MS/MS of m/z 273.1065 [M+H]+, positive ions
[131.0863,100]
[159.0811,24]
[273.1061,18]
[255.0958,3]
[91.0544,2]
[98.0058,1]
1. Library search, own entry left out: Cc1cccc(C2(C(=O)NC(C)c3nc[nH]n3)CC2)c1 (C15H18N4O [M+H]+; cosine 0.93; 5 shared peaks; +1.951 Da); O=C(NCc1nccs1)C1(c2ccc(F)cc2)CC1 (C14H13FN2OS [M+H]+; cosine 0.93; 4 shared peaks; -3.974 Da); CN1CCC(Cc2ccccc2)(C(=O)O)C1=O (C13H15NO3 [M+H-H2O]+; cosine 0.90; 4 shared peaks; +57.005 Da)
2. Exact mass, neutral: 272.0983
3. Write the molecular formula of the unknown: C15H16N2OS
4. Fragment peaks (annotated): 159.0811 C11H11O+; 131.0863 C10H11+
5. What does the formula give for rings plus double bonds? 9
6. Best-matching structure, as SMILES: C1(C(=O)NCc2nccs2)(c2cccc(C)c2)CC1
7. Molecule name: 1-(3-methylphenyl)-N-[(1,3-thiazol-2-yl)methyl]cyclopropane-1-carboxamide
8. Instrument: Bruker timsTOF Pro 2
9. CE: 20 eV
10. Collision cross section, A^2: 166.1
